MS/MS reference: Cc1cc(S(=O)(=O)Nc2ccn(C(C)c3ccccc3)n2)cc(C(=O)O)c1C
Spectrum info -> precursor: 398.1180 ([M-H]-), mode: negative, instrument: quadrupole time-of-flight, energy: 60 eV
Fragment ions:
63.9638 74
79.9817 68
81.0341 999
104.0635 88
120.0819 334
168.0260 65
169.0337 185
184.0444 496
